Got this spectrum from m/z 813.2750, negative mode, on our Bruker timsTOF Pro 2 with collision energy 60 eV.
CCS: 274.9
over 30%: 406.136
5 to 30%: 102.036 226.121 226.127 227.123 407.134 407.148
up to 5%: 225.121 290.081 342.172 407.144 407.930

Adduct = [2M-H]-
Formula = C21H21N5O2S
Fragments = 102.036 C7H4N-
Smiles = N#Cc1ccc(CS(=O)(=O)Nc2cccc(-c3nnc4n3CCCCC4)c2)cc1
